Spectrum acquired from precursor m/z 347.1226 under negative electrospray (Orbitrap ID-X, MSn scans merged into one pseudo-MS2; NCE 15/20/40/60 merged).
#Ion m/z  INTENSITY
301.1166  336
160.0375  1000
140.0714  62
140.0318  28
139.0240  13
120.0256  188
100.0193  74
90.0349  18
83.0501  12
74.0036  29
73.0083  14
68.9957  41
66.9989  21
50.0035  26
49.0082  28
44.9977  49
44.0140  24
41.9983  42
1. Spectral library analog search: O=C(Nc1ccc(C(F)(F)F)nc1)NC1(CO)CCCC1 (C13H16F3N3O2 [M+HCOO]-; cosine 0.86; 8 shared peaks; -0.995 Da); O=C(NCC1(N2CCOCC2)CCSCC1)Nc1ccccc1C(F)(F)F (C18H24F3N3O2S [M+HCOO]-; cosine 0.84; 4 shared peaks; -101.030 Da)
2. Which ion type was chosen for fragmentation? [M+HCOO]-
3. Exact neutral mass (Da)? 302.1242
4. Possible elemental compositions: C14H17F3N2O2 (+0.6 ppm), C16H21ClF2O (-1.7 ppm), C19H20ClF (+2.1 ppm); 21 CHNOPSFCl formulas within 5 ppm
5. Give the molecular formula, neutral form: C14H17F3N2O2
6. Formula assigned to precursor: C15H18F3N2O4-
7. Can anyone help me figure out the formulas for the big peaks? 301.1166 C14H16F3N2O2-, 160.0375 C7H5F3N-, 120.0256 C7H3FN-
8. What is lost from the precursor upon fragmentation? CH2O2 (formic acid from the adduct) to 301.1166
9. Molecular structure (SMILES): O=C(NCCC(O)C1CC1)Nc1cccc(C(F)(F)F)c1
